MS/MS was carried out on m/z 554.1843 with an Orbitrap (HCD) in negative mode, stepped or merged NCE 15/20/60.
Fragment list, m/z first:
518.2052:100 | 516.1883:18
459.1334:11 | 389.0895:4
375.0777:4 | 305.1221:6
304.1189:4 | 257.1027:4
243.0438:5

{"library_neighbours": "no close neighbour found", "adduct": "[M+Cl]-", "formula": "C27H30ClN7O2", "fragments": "518.2052 C27H29ClN7O2-, 459.1334 C24H20ClN6O2-, 243.0438 C12H8ClN4-", "smiles": "C=CC(=O)Nc1cc(Nc2ncc(Cl)c(-c3c[nH]c4ccccc34)n2)c(OC)cc1N(C)CCN(C)C", "name": "Mutant EGFR inhibitor"}
